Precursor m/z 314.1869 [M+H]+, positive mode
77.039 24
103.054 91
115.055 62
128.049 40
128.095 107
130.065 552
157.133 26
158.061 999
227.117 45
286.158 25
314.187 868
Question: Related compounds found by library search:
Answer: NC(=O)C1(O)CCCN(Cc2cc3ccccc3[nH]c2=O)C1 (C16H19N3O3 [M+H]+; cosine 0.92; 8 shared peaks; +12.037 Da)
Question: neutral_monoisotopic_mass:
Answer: 313.1790
Question: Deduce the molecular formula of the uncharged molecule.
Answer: C18H23N3O2
Question: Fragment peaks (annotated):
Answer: 158.061 C10H8NO+, 130.065 C9H8N+, 128.095 C6H12N2O+
Question: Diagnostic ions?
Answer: 77.039 = phenyl
Question: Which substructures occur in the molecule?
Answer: tertiary amine, benzene ring, pyridine, morpholine, pyrrolidine
Question: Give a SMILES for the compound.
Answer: O=c1[nH]c2ccccc2cc1CN1CCC(N2CCOCC2)C1
Question: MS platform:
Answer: Bruker timsTOF Pro 2
Question: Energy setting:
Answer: 20/40/60 eV combined
Question: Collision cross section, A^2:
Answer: 174.9
